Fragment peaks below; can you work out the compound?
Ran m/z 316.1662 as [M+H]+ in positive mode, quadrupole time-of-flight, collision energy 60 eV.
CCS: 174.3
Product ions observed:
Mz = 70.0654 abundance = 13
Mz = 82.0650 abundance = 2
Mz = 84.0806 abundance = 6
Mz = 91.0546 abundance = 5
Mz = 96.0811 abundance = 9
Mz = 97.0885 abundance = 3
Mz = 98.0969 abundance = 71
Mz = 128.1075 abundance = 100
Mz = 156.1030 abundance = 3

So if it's [M+H]+, the molecule itself is 316.1662 - 1.0073 = 315.1589 Da.
34 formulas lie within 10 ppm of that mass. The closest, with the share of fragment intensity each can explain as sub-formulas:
C10H21N9OS -0.2 ppm, 100%
C14H22FN3O4 -1.6 ppm, 100%
C17H21N3O3 +2.0 ppm, 100%
C15H26NO4P -3.2 ppm, 100%
C16H26ClNO3 -3.8 ppm, 100%
Tied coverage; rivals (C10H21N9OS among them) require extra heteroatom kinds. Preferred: C17H21N3O3, +2.0 ppm, RDBE 9.
Given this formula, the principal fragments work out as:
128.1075 C7H14NO+, loss of C10H8N2O2
98.0969 C6H12N+, loss of C11H10N2O3
97.0885 C6H11N+, loss of C11H11N2O3
96.0811 C6H10N+, loss of C11H12N2O3
91.0546 C7H7+, loss of C10H15N3O3; benzyl/tropylium
84.0806 C5H10N+, loss of C12H12N2O3; tetrahydropyridinium (piperidine type)
70.0654 C4H8N+, loss of C13H14N2O3
Our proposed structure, COC(=O)C1CCCCN1Cc1nc(Cc2ccccc2)no1, matches the formula C17H21N3O3.
This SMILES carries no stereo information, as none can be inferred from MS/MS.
